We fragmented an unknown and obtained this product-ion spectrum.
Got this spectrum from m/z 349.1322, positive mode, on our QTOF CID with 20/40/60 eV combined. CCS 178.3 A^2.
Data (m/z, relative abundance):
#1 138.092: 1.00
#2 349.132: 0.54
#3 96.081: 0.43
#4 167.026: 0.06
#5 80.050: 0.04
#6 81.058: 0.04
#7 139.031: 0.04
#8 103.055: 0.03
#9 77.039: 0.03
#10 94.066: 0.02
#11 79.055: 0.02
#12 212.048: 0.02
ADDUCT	[M+H]+
FRAGMENTS	167.026 C9H8ClO+, 138.092 C8H12NO+, 96.081 C6H10N+
FORMULA	C18H21ClN2O3
GROUPS	amide, benzene ring, aryl chloride
NAME	6-chloro-N-[2-(3,5-dimethyl-1,2-oxazol-4-yl)propan-2-yl]-3,4-dihydro-2H-1-benzopyran-3-carboxamide
SMILES	Cc1noc(C)c1C(C)(C)NC(=O)C1COc2ccc(Cl)cc2C1
